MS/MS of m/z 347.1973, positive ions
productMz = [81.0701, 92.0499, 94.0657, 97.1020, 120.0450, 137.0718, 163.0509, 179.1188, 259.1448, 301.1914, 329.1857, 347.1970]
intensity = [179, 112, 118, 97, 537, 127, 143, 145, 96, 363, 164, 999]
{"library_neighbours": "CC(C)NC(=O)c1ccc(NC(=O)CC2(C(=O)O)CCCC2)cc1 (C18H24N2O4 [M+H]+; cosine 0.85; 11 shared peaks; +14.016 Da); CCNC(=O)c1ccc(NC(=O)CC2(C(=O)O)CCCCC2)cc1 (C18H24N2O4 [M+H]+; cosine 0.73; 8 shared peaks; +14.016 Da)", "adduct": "[M+H]+", "formula": "C19H26N2O4", "smiles": "CC(C)NC(=O)c1ccc(NC(=O)CC2(C(=O)O)CCCCC2)cc1", "instrument": "Bruker timsTOF Pro 2", "collision_energy": "stepped 20/40/60 eV", "ccs": "194.0"}
